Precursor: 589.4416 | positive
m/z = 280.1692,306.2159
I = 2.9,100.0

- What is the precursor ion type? [2M+Na]+
- Candidate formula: C15H29N3O2
- Exercise: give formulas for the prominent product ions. 306.2159 C15H29N3NaO2+
- Which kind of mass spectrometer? Bruker timsTOF Pro 2
- CE: 20 eV
- CCS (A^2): 243.6
